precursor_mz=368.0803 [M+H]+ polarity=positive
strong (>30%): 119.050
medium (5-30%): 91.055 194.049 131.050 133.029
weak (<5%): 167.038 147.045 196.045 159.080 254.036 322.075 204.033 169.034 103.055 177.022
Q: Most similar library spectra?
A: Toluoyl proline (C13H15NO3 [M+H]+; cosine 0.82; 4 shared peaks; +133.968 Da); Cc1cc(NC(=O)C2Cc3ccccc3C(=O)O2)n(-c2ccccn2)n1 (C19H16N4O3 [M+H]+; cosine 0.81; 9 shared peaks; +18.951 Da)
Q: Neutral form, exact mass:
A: 367.0724
Q: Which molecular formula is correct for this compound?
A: C19H14ClN3O3
Q: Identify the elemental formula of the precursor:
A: C19H15ClN3O3+
Q: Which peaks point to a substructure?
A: 91.055 = benzyl/tropylium
Q: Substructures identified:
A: lactone, amide, benzene ring, pyrazole, aryl chloride
Q: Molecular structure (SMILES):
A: n1cccn1-c1ccc(Cl)cc1NC(=O)C1Cc2ccccc2C(=O)O1
Q: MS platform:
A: Bruker timsTOF Pro 2
Q: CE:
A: 40 eV
Q: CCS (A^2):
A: 180.2
